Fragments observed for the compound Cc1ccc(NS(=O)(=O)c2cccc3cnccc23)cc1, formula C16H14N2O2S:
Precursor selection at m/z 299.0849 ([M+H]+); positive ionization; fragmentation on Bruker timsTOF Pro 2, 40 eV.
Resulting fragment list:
129.0581 / 100 = C9H7N+
107.0736 / 26 = C7H9N+
106.0660 / 15 = C7H8N+
102.0469 / 3
CCS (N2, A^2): 167.7
